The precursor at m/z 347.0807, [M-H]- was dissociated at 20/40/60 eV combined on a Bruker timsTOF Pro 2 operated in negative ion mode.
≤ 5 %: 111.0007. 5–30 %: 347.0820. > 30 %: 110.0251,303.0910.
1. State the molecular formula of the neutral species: C17H17ClN2O4
2. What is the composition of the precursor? C17H16ClN2O4-
3. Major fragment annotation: 303.0910 C16H16ClN2O2-, 110.0251 C5H4NO2-
4. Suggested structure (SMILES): CN1CCC(NC(=O)c2cc(C(=O)O)co2)C1c1ccc(Cl)cc1
